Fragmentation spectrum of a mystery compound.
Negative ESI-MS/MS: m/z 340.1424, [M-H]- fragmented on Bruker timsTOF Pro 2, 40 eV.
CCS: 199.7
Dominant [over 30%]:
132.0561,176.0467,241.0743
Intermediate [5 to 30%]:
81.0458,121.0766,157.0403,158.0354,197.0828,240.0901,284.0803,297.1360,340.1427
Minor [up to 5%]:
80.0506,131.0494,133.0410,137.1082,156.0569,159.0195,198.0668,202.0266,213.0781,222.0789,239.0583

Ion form [M-H]-; neutral M computed as 340.1424 + 1.0073 = 341.1497.
Q: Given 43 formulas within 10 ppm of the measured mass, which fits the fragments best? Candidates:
C15H24N3O4P -2.2 ppm, 100%
C17H19N5O3 +2.6 ppm, 100%
C16H24ClN3O3 -2.8 ppm, 94%
C12H20ClN9O +5.1 ppm, 91%
C11H20N9O2P +5.6 ppm, 100%
Parsimony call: C17H19N5O3 (+2.6 ppm, RDBE 11) beats C15H24N3O4P, which covers the fragments equally but needs more heteroatom kinds.
Fragment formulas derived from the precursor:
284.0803 C13H10N5O3-, loss of butene (C4H8)
240.0901 C12H10N5O-, loss of C5H8O2
176.0467 C8H6N3O2-, loss of C9H12N2O
159.0195 C8H3N2O2-, loss of C9H15N3O
158.0354 C8H4N3O-, loss of C9H14N2O2
137.1082 C8H13N2-, loss of C9H5N3O3
132.0561 C7H6N3-, loss of C10H12N2O3
121.0766 C7H9N2-, loss of C10H9N3O3
81.0458 C4H5N2-, loss of C13H13N3O3
The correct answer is 1-tert-butyl-5-methyl-N-[4-(5-oxo-4,5-dihydro-1,2,4-oxadiazol-3-yl)phenyl]-1H-pyrazole-3-carboxamide, C17H19N5O3, SMILES Cc1cc(C(=O)Nc2ccc(-c3noc(=O)[nH]3)cc2)nn1C(C)(C)C.
